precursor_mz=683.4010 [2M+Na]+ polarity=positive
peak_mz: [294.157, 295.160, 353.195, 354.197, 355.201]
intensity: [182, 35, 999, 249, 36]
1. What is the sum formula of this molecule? C18H26N4O2
2. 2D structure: CCCn1c(CN2CCCC(O)(CC(N)=O)C2)nc2ccccc21
3. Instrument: Bruker timsTOF Pro 2
4. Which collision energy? 20/40/60 eV combined
5. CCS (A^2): 256.7
